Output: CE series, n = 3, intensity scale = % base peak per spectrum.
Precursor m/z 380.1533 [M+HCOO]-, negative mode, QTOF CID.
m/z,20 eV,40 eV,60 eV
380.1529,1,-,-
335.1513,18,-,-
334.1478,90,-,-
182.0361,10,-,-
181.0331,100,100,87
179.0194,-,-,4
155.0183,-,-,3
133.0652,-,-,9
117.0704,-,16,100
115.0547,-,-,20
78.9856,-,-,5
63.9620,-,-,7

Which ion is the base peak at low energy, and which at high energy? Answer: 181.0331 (C9H9O2S-) and 117.0704 (C9H9-), respectively.
- Which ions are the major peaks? 334.1478 C18H24NO3S-; 181.0331 C9H9O2S-; 117.0704 C9H9-; 115.0547 C9H7-
- Which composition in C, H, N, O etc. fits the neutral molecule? C18H25NO3S
- What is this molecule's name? N-(2,3-dimethylcyclohexyl)-1,1-dioxo-3,4-dihydro-2H-1lambda6-benzothiopyran-4-carboxamide
- Suggested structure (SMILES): CC1CCCC(NC(=O)C2CCS(=O)(=O)c3ccccc32)C1C
